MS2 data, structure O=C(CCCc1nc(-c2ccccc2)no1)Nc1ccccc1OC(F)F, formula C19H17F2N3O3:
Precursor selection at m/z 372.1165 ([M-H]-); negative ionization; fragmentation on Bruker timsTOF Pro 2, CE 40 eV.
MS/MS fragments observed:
| m/z | rel. int. |
|---|---|
| 90.0348 | 4 |
| 107.0374 | 3 |
| 108.0455 | 86 |
| 118.0303 | 100 |
| 150.0564 | 7 |
| 158.0427 | 12 |
| 159.0565 | 7 |
| 162.0563 | 14 |
